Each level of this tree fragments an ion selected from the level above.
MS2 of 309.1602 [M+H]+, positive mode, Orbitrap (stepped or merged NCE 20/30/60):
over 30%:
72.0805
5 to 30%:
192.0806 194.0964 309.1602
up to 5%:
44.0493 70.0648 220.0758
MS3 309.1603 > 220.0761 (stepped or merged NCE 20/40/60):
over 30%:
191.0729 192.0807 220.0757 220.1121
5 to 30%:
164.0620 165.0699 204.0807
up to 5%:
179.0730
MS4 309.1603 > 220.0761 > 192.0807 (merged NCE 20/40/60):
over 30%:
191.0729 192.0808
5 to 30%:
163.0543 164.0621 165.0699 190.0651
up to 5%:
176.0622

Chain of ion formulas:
C19H21N2O2+ -(C4H11NO)-> C15H10NO+ -(CO)-> C14H10N+
{"formula": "C19H20N2O2", "smiles": "CN(C)CCOC(=O)C1c2ccccc2C=Cc2ncccc21"}
